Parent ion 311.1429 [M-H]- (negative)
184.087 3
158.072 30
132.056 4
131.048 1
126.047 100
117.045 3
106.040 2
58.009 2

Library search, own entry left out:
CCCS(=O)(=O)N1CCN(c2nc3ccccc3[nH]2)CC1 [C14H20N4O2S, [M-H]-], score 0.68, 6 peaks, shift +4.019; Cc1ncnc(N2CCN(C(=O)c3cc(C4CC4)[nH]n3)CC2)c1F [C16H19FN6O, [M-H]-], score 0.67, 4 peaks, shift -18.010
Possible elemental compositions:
C16H17FN6 (+1.0 ppm), C13H26F2N2S2 (-1.2 ppm), C12H22F2N2O5 (+1.6 ppm), C15H27ClF2S (+3.7 ppm), C23H20O (-4.0 ppm); 18 CHNOPSFCl formulas within 5 ppm
Composition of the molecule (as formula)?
C16H17FN6
Putative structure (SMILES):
Cc1ncnc(N2CCN(c3nc4ccccc4[nH]3)CC2)c1F
MS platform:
Orbitrap ID-X
Collision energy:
NCE 60
